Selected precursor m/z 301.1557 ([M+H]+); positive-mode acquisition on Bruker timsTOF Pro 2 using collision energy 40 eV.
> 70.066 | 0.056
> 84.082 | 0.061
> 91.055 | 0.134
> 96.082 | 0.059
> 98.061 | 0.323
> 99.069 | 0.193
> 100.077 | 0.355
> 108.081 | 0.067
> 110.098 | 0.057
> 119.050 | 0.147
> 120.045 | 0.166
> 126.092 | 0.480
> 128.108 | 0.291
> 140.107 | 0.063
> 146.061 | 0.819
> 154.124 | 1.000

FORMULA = C17H20N2O3
SMILES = O(c1ccccc1C#N)C(C)C(=O)N1CCOC2CCCC21
